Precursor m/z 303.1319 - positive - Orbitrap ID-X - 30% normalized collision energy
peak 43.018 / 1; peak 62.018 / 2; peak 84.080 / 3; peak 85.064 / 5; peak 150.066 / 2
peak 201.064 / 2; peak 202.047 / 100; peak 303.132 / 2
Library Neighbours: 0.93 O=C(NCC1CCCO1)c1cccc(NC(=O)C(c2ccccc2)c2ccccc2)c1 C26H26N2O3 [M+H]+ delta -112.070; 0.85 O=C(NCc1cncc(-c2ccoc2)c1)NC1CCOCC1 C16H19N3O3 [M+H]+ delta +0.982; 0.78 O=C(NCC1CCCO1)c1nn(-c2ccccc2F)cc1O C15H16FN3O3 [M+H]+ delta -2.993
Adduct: [M+H]+
Neutral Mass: 302.1242
Formula: C14H17F3N2O2
Fragments: 202.047 C9H7F3NO+; 85.064 C5H9O+
Smiles: FC(F)(F)c1ccc(NC)c(C(=O)NC2(C)CCOC2)c1
